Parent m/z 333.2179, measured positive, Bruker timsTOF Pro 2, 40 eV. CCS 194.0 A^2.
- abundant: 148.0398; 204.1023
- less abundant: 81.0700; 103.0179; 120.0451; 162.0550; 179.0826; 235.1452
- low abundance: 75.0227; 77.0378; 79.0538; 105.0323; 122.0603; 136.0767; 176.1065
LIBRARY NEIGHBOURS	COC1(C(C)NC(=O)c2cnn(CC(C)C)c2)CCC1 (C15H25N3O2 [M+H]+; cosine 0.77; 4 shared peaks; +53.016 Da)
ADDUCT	[M+H]+
NEUTRAL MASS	332.2100
FORMULA	C19H28N2O3
SMILES	CN(CC1(O)CCCC1)C(=O)c1ccc(C(=O)NC(C)(C)C)cc1
